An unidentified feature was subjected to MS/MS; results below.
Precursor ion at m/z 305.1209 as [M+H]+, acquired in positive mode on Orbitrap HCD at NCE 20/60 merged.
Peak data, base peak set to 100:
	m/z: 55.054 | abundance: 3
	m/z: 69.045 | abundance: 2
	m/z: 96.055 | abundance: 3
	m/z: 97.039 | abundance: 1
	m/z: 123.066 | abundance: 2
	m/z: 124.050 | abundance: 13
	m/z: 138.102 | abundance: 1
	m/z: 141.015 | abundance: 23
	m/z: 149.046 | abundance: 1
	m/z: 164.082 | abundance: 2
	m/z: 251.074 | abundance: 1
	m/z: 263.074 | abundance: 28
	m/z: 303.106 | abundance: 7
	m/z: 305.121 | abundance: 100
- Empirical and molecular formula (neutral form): C15H14F2N4O
- Identify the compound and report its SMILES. O=C(Nc1cnc(N2CCCC2)nc1)c1cc(F)cc(F)c1
- What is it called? 3,5-DIFLUORO-N-[2-(PYRROLIDIN-1-YL)PYRIMIDIN-5-YL]BENZAMIDE
